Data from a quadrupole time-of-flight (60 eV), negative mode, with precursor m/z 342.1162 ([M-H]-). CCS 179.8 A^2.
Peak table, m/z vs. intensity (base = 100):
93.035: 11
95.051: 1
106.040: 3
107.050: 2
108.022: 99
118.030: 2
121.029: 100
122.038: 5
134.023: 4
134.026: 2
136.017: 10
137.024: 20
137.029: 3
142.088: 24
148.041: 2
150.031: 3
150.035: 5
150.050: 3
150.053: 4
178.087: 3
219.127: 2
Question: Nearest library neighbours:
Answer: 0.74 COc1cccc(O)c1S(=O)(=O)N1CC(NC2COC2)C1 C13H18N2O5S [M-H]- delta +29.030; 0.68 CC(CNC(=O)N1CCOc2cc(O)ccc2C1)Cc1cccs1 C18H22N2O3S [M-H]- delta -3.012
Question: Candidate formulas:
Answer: C16H19F2NO5 (+1.0 ppm), C11H20ClF6N3 (-4.4 ppm), C15H20F2N3O2P (-7.7 ppm), C13H27FNO2PS2 (+8.7 ppm); 64 CHNOPSFCl formulas within 10 ppm
Question: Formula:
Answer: C16H19F2NO5
Question: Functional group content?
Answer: carboxylic acid; tertiary amine; benzene ring; piperidine
Question: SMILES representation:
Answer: CC1CC(C(=O)O)CN(Cc2cc3c(cc2OC(F)F)OCO3)C1
